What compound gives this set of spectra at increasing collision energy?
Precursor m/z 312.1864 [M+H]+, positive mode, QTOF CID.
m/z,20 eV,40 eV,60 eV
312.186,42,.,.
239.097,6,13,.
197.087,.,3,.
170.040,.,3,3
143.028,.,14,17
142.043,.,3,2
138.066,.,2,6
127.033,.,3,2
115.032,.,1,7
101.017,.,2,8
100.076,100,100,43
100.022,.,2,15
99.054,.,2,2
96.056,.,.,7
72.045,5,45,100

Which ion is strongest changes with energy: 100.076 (C5H10NO+) at the low end, 72.045 (C3H6NO+) at the high end.
Fragments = 239.097 C10H15N4OS+, 100.076 C5H10NO+, 72.045 C3H6NO+
Formula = C14H25N5OS
Smiles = C(C)(C)c1nsc(N2CCN(C(=O)N(CC)CC)CC2)n1
Name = N,N-diethyl-4-[3-(propan-2-yl)-1,2,4-thiadiazol-5-yl]piperazine-1-carboxamide
